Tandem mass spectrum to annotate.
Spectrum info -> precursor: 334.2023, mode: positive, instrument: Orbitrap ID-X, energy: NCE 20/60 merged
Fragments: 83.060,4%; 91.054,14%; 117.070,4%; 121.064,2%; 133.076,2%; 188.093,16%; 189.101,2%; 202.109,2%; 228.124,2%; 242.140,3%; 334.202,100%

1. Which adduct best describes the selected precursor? [M+H]+
2. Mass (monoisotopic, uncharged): 333.1953
3. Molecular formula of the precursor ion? C20H24N5+
4. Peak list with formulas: 188.093 C9H10N5+, 117.070 C9H9+, 91.054 C7H7+, 83.060 C4H7N2+
5. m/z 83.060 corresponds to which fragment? C4H7N2+
6. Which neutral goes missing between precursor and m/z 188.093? C11H14
7. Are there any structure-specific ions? 91.054 = benzyl/tropylium
8. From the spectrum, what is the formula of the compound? C20H23N5
9. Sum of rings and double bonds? 12
10. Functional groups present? benzene ring; piperidine; pyrazole; pyrimidine
11. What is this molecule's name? 4-(4-benzylpiperidin-1-yl)-6-(4-methyl-1H-pyrazol-1-yl)pyrimidine
12. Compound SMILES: c1nn(-c2cc(N3CCC(Cc4ccccc4)CC3)ncn2)cc1C
